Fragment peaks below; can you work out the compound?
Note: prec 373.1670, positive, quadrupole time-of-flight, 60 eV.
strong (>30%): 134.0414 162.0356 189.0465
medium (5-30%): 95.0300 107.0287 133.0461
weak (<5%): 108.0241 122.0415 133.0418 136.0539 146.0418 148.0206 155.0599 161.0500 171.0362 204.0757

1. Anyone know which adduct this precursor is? [M+H]+
2. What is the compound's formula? C19H21FN4O3
3. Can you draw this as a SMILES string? CC(C)(C)OCc1cc(CNC(=O)c2c[nH]nc2-c2ccc(F)cc2)no1
4. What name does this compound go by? N-({5-[(tert-butoxy)methyl]-1,2-oxazol-3-yl}methyl)-3-(4-fluorophenyl)-1H-pyrazole-4-carboxamide
